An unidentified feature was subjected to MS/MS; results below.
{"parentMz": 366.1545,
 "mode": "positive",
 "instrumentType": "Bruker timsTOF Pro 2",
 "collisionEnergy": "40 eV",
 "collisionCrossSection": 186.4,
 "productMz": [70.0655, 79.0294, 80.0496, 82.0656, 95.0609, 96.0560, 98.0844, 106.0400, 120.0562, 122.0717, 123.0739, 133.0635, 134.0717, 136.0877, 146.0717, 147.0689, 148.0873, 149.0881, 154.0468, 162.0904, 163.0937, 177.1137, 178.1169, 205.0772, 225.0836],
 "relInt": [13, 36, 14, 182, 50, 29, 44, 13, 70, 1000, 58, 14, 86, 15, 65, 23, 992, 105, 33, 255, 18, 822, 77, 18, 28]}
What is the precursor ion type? [M+H]+. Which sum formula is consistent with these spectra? C17H18F3N5O. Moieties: amide, tertiary amine, aniline nitrogen, benzene ring, piperazine, trifluoromethyl. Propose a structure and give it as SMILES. O=C(CN1CCN(c2cnccn2)CC1)Nc1ccccc1C(F)(F)F. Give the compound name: 2-[4-(pyrazin-2-yl)piperazin-1-yl]-N-[2-(trifluoromethyl)phenyl]acetamide.
